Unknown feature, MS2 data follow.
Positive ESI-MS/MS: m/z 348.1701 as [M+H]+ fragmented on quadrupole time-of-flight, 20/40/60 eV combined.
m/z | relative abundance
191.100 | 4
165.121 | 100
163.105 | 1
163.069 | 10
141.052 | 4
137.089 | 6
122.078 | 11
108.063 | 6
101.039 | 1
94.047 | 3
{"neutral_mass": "347.1621", "precursor_ion": "C16H22F4N3O+", "fragments": "191.100 C8H13F2N2O+, 165.121 C7H15F2N2+, 163.069 C6H9F2N2O+, 137.089 C5H11F2N2+, 122.078 C5H10F2N+, 108.063 C4H8F2N+, 94.047 C3H6F2N+", "formula": "C16H21F4N3O", "rdbe": "6", "groups": "tertiary amine; urea; benzene ring; aryl fluoride", "smiles": "c1cc(F)c(F)c(C(C)NC(=O)N2CCCN(CC(F)F)CC2)c1"}
